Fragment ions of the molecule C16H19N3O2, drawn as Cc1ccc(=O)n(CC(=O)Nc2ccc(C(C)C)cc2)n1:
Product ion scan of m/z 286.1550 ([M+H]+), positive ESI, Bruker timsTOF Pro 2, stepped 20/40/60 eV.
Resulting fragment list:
```
78.0345(0.104)
80.0499(0.070)
95.0607(0.095) (C5H7N2+)
105.0442(0.101) (C6H5N2+)
123.0558(1.000) (C6H7N2O+)
151.0506(0.358) (C7H7N2O2+)
```
